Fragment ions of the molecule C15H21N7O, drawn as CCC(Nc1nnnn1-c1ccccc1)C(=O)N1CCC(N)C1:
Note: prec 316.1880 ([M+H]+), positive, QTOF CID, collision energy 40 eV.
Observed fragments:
peaks = {174.1035: 100, 159.0797: 7, 158.0722: 3, 146.0717: 4, 145.0402: 4, 133.0647: 36, 132.0689: 10, 132.0564: 8, 119.0610: 11, 118.0536: 3, 117.0457: 5, 113.0718: 4, 93.0577: 18, 92.0498: 11, 85.0400: 12, 70.0654: 3}
CCS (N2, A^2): 176.6
